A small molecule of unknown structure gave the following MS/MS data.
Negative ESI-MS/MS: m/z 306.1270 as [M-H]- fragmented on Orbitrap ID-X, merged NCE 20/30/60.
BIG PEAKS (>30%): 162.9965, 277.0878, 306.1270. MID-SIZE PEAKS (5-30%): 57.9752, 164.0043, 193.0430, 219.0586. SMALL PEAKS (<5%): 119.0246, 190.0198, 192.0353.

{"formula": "C15H21N3O2S", "groups": "tertiary amine, thioether, benzene ring, morpholine, imidazole", "smiles": "CCOc1ccc2nc(SCCN3CCOCC3)[nH]c2c1", "name": "Fabomotizole"}
